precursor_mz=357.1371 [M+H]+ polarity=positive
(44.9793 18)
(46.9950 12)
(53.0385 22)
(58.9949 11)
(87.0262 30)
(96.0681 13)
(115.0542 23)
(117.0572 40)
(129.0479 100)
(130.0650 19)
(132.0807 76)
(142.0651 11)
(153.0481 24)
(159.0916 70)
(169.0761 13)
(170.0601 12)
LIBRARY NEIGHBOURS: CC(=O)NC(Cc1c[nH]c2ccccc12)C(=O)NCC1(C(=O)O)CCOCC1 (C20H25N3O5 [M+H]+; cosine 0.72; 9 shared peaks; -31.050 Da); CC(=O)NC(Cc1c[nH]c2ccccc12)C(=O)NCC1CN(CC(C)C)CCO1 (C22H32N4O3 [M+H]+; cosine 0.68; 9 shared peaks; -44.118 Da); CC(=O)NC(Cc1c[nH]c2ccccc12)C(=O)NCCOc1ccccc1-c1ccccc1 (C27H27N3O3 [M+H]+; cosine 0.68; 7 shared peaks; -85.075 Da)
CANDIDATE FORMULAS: C18H20N4O2S (-2.5 ppm), C19H26Cl2O2 (-3.3 ppm), C13H23F2N2O5P (-4.0 ppm); 40 CHNOPSFCl formulas within 5 ppm
FORMULA: C18H20N4O2S
FRAGMENTS: 169.0761 C11H9N2+, 159.0916 C10H11N2+, 153.0481 C7H9N2S+, 132.0807 C9H10N+, 130.0650 C9H8N+, 129.0479 C5H9N2S+, 117.0572 C8H7N+, 115.0542 C9H7+
SMILES: CC(=O)NC(Cc1c[nH]c2ccccc12)C(=O)Nc1nc(C)c(C)s1
INSTRUMENT: Orbitrap ID-X, MSn scans merged into one pseudo-MS2
COLLISION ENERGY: stepped or merged NCE 20/30/40/60
